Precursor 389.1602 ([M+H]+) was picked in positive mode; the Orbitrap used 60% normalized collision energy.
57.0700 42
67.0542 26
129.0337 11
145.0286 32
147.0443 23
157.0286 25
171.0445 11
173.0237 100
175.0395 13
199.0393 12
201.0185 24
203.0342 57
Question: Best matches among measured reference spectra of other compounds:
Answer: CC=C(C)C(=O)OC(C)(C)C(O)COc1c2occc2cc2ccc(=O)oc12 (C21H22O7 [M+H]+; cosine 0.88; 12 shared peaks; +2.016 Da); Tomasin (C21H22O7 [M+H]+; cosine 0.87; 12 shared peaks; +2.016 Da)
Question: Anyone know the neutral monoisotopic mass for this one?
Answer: 388.1522
Question: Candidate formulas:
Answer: C22H28O2S2 (-0.4 ppm), C21H24O7 (+1.9 ppm), C11H22F2N6O7 (+2.9 ppm), C15H31ClFN2O2PS (+3.3 ppm), C16H25ClN4O5 (+4.1 ppm); 59 CHNOPSFCl formulas within 5 ppm
Question: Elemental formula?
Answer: C21H24O7
Question: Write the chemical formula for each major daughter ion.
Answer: 203.0342 C11H7O4+, 201.0185 C11H5O4+, 199.0393 C12H7O3+, 175.0395 C10H7O3+, 173.0237 C10H5O3+, 157.0286 C10H5O2+, 67.0542 C5H7+, 57.0700 C4H9+
Question: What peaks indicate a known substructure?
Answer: 57.0700 = butyl cation
Question: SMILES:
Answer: CC(C)CC(=O)OC(COc1c2occc2cc2ccc(=O)oc12)C(C)(C)O
Question: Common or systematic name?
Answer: Heraclenol 2'-O-isovalerate
